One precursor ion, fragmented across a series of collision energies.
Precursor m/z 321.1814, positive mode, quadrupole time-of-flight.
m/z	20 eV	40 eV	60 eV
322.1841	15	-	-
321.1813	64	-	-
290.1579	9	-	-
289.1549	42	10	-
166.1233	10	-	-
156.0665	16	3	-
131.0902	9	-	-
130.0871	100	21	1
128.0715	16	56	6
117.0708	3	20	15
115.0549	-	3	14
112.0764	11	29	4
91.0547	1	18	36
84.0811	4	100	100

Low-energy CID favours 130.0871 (C6H12NO2+), whereas high-energy CID favours 84.0811 (C5H10N+).
{"adduct": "[M+H]+", "fragments": "289.1549 C16H21N2O3+, 166.1233 C10H16NO+, 156.0665 C7H10NO3+, 130.0871 C6H12NO2+, 128.0715 C6H10NO2+, 117.0708 C9H9+, 115.0549 C9H7+, 112.0764 C6H10NO+", "formula": "C17H24N2O4", "smiles": "COCC(Cc1ccccc1)NC(=O)N1CCCC(C(=O)O)C1", "name": "(3R)-1-[(1-methoxy-3-phenylpropan-2-yl)carbamoyl]piperidine-3-carboxylic acid"}
